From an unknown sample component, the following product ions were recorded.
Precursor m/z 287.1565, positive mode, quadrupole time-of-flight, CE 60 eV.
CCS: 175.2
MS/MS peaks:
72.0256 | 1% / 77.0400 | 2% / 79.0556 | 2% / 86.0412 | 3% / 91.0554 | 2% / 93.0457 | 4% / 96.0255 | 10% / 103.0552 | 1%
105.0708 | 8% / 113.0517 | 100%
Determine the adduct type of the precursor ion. [M+H]+. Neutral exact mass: 286.1481. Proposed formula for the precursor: C17H20FN2O+. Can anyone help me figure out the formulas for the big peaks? 113.0517 C5H6FN2+, 96.0255 C5H3FN+. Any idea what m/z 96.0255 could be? C5H3FN+. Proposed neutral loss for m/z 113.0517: C12H14O. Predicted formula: C17H19FN2O. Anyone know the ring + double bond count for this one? 9. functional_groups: amide, benzene ring, pyridine, aryl fluoride. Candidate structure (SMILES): CC(C)Cc1ccc(CC(=O)Nc2ccncc2F)cc1.
